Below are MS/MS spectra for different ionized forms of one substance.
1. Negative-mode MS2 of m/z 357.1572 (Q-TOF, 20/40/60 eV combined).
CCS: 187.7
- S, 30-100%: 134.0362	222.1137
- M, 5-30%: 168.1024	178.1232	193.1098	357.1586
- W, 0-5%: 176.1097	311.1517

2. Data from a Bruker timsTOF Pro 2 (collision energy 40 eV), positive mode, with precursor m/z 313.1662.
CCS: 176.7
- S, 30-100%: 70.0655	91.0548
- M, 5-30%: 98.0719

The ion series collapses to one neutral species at 312.1590 from 357.1572 as [M+HCOO]-; 312.1589 from 313.1662 as [M+H]+.
{"formula": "C17H20N4O2", "fragments": "from the [M+HCOO]- precursor, 193.1098 C9H13N4O-; 178.1232 C11H16NO-; 176.1097 C11H14NO-; 134.0362 C6H4N3O-", "smiles": "Cc1cc(NC(=O)C2CCCN2C(=O)Cc2ccccc2)[nH]n1", "name": "N-(3-methyl-1H-pyrazol-5-yl)-1-(2-phenylacetyl)pyrrolidine-2-carboxamide"}
